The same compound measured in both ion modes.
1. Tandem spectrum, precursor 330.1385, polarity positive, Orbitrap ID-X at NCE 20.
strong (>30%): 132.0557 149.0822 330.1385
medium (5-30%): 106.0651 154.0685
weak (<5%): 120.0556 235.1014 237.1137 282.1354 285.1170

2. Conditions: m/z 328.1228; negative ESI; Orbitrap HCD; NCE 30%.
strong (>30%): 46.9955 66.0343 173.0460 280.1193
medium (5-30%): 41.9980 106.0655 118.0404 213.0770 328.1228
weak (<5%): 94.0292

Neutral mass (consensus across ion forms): 329.1312 from 330.1385 as [M+H]+; 329.1301 from 328.1228 as [M-H]-
What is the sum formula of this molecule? C16H19N5OS. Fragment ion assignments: from the [M-H]- precursor, 280.1193 C15H14N5O-, 173.0460 C8H5N4O-, 118.0404 C6H4N3-, 66.0343 C4H4N-, 46.9955 CH3S-. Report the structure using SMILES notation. CSCCC(C(=O)NCc1nnc2ccccn12)n1cccc1.
